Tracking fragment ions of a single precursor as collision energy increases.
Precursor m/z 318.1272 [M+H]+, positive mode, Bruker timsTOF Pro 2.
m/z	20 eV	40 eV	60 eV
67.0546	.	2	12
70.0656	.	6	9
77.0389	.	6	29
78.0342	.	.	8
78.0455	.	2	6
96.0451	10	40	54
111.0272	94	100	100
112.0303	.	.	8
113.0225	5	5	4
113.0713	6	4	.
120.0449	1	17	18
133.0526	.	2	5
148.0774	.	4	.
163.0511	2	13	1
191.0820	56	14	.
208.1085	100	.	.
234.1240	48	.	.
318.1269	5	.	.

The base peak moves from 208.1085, C10H14N3O2+, at the lowest energy to 111.0272, C6H7S+, at the highest.
Q: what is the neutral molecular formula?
C16H19N3O2S
Which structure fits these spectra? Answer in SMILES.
CC(NC(=O)N1CCC(Oc2cccnc2)C1)c1cccs1
